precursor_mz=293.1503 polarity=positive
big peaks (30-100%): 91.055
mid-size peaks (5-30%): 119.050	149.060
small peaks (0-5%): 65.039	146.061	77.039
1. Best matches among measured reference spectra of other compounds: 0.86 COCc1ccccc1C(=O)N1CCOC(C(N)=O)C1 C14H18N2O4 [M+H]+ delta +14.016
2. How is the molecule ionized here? [M+H]+
3. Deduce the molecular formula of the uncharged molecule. C15H20N2O4
4. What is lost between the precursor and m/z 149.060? C6H12N2O2
5. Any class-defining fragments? 91.055 = benzyl/tropylium
6. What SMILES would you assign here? c1(C(=O)OC)ccccc1CN1CC(C)OC(C(N)=O)C1
7. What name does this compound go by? methyl 2-{[(6R)-2-carbamoyl-6-methylmorpholin-4-yl]methyl}benzoate
8. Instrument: Bruker timsTOF Pro 2
9. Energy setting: 60 eV
10. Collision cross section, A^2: 167.3
